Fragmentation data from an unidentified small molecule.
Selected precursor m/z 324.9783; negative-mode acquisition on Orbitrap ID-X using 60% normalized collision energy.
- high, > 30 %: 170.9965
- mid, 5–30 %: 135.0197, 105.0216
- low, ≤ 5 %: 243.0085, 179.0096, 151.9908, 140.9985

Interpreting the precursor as [M-H]- gives M = 324.9783 + 1.0073, i.e. 325.9856 Da.
5 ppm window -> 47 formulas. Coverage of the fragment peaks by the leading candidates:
C11H4ClFN4O5 +0.5 ppm, 100%
C12H8ClN2O5P -1.1 ppm, 100%
C13H8Cl2N2O4 -1.6 ppm, 100%
Candidate C13H8Cl2N2O4 preferred (-1.6 ppm, RDBE 10); candidates such as C11H4ClFN4O5 achieve the same coverage only with more heteroatom kinds.
The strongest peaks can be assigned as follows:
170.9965 C6H4ClN2O2-, loss of C7H3ClO2
135.0197 C6H3N2O2-, loss of C7H4Cl2O2
So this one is niclosamide, C13H8Cl2N2O4, with SMILES O=C(Nc1ccc([N+](=O)[O-])cc1Cl)c1cc(Cl)ccc1O.
Likely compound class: Benzene and substituted derivatives / Anilides
